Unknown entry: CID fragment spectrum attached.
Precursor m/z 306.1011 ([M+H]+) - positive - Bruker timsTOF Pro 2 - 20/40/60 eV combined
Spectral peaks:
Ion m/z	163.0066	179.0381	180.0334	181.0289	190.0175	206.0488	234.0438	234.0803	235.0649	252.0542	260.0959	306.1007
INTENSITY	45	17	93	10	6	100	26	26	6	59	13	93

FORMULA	C15H16ClN3O2
GROUPS	amide; pyridine; aryl chloride
SMILES	CC(OCC1CC1)C(=O)Nc1ccc2cc(Cl)cnc2n1
NAME	N-(6-chloro-1,8-naphthyridin-2-yl)-2-(cyclopropylmethoxy)propanamide
